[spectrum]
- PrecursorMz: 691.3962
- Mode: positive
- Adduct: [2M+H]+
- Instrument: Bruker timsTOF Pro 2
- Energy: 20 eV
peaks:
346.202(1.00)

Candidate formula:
C20H27NO4
Can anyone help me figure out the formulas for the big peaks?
346.202 C20H28NO4+
